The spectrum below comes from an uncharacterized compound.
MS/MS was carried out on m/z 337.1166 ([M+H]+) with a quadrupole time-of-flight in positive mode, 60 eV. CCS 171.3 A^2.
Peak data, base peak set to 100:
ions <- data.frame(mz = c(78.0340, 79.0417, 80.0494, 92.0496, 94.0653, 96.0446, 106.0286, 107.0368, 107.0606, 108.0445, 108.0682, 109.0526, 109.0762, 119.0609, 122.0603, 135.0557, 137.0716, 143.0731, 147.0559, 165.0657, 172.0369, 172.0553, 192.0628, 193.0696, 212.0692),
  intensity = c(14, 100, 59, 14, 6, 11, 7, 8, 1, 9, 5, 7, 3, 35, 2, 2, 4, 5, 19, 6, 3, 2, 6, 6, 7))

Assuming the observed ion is [M+H]+, M is 337.1166 - 1.0073 = 336.1093 Da.
Formula: C17H15F3N2O2, +2.3 ppm, RDBE 10 (one of 82 candidates at 10 ppm).
Assigned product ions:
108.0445 C6H6NO+, loss of C11H10F3NO
107.0368 C6H5NO+, loss of C11H11F3NO
106.0286 C6H4NO+, loss of C11H12F3NO
96.0446 C5H6NO+, loss of C12H10F3NO
80.0494 C5H6N+, loss of C12H10F3NO2
79.0417 C5H5N+, loss of C12H11F3NO2
78.0340 C5H4N+, loss of C12H12F3NO2
Our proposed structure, O=C(c1ccncc1)N1CC(O)CC1c1cccc(C(F)(F)F)c1, matches the formula C17H15F3N2O2.
